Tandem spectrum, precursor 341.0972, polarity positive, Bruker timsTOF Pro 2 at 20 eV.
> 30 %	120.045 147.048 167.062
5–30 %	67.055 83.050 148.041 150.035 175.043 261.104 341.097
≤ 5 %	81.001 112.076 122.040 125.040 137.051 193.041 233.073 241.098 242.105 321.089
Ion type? [M+H]+
Mass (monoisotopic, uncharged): 340.0893
What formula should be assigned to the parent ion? C15H18FN2O4S+
Which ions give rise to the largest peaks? 167.062 C8H8FN2O+; 147.048 C6H11O2S+; 120.045 C7H6NO+
What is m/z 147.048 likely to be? C6H11O2S+
Seeing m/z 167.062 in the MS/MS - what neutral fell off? C7H10O3S
Best-fit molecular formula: C15H17FN2O4S
Rings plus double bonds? 8
What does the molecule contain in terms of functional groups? benzene ring; aryl fluoride
Any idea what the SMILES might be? CS(=O)(=O)CC1(Cc2nc(COc3ccccc3F)no2)CC1
